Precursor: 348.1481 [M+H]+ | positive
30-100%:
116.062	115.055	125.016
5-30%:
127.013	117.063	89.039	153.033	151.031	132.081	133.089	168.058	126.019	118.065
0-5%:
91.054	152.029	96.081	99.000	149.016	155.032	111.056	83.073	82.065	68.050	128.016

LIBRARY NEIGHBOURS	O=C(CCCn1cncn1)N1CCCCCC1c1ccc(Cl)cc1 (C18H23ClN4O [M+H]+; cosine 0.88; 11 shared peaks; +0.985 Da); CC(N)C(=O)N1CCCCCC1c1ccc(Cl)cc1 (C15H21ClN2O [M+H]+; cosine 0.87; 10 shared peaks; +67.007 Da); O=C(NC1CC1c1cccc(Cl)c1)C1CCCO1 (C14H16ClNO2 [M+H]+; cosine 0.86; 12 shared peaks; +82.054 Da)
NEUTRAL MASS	347.1401
CANDIDATE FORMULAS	C18H22ClN3O2 (+2.2 ppm), C13H23Cl2N7 (+4.7 ppm), C13H28ClFNO4P (-5.8 ppm), C11H27ClFN5S2 (+8.0 ppm), C12H27Cl2N3O4 (+8.5 ppm); 66 CHNOPSFCl formulas within 10 ppm
FORMULA	C18H22ClN3O2
SMILES	Cc1noc(C)c1CCCNC(=O)NC1CC1c1cccc(Cl)c1
INSTRUMENT	Bruker timsTOF Pro 2
COLLISION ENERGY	60 eV
CCS	174.4
